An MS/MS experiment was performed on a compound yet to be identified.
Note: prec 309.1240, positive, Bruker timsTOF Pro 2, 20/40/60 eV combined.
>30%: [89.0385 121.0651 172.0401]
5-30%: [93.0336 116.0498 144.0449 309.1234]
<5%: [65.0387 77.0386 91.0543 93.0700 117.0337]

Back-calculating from [M+H-CH3OH]+, 309.1240 + 31.0189 yields a neutral mass of 340.1429 Da.
Neutral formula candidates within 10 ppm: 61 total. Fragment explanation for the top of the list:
C12H20N8O2S -0.2 ppm, 100%
C16H21FN2O5 -1.5 ppm, 100%
C19H20N2O4 +1.9 ppm, 100%
Coverage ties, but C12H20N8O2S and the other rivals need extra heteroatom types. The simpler C19H20N2O4 is right (+1.9 ppm; RDBE 11).
Observed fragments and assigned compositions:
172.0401 C10H6NO2+, loss of C8H11NO
144.0449 C9H6NO+, loss of C9H11NO2
121.0651 C8H9O+, loss of C10H8N2O2
117.0337 C8H5O+, loss of C10H12N2O2
116.0498 C8H6N+, loss of C10H11NO3
93.0336 C6H5O+, loss of C12H12N2O2
89.0385 C7H5+, loss of C11H12N2O3
Substructures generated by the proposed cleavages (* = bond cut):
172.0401 *C(=O)c1ccc(-c2cnco2)cc1
144.0449 *c1ccc(-c2cnco2)cc1
121.0651 *C(=O)C1C2CCC(C2)C1*
Best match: methyl 3-[4-(1,3-oxazol-5-yl)benzamido]bicyclo[2.2.1]heptane-2-carboxylate (C19H20N2O4), SMILES COC(=O)C1C2CCC(C2)C1NC(=O)c1ccc(-c2cnco2)cc1
